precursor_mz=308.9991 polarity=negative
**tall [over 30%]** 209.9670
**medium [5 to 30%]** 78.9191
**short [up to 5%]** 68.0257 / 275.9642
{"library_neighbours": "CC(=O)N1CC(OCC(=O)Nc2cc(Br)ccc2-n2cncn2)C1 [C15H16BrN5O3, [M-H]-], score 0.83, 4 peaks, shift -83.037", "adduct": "[M-H]-", "formula": "C11H11BrN4O2", "smiles": "COCC(=O)Nc1cc(Br)ccc1-n1cncn1", "instrument": "Bruker timsTOF Pro 2", "collision_energy": "40 eV", "ccs": "157.3"}
